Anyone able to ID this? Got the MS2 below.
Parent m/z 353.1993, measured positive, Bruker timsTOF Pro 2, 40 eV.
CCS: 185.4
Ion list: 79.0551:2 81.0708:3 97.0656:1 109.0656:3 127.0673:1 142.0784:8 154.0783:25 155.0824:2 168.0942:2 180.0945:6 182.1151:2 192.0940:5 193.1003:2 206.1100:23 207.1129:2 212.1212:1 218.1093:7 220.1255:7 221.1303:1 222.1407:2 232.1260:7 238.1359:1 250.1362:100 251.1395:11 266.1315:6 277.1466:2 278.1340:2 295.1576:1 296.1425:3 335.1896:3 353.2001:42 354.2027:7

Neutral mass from [M+H]+: 353.1993 - 1.0073 = 352.1920 Da.
Of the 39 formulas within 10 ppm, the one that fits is C17H25FN4O3 (+2.7 ppm, RDBE 7).
Fragments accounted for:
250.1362 C13H17FN3O+, loss of C4H9NO2
218.1093 C12H13FN3+, loss of C5H13NO3
206.1100 C11H13FN3+, loss of C6H13NO3
154.0783 C7H9FN3+, loss of C10H17NO3
142.0784 C6H9FN3+, loss of C11H17NO3
Product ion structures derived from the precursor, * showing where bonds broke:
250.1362 *C12CCOCC1CN(c1ncnc(CC)c1F)C2
142.0784 *N(*)c1ncnc(CC)c1F
Taken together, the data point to 2-(6-ethyl-5-fluoropyrimidin-4-yl)-N-(3-hydroxypropyl)-octahydropyrano[3,4-c]pyrrole-7a-carboxamide (C17H25FN4O3; CCc1ncnc(N2CC3COCCC3(C(=O)NCCCO)C2)c1F).
